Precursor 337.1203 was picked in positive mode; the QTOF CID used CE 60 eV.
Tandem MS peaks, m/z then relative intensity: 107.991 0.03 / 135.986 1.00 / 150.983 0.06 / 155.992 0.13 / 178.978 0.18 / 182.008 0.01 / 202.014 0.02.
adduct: [M+H]+
neutral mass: 336.1119
formula: C14H19F3N2O2S
smiles: CCC1CN(CCNC(=O)c2cscc2C(F)(F)F)CCO1
